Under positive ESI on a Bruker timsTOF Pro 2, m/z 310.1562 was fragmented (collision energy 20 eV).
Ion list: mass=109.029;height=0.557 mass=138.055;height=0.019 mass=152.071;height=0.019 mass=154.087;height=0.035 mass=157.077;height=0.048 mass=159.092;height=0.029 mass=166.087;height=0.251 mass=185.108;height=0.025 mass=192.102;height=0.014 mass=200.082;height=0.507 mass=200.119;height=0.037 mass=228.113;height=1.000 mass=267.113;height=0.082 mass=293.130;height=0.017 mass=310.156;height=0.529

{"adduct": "[M+H]+", "formula": "C18H19N3O2", "groups": "amide, aniline nitrogen, nitrile, benzene ring, furan", "smiles": "Cc1ccoc1C(=O)N1CCCN(c2ccccc2C#N)CC1", "name": "2-[4-(3-methylfuran-2-carbonyl)-1,4-diazepan-1-yl]benzonitrile"}
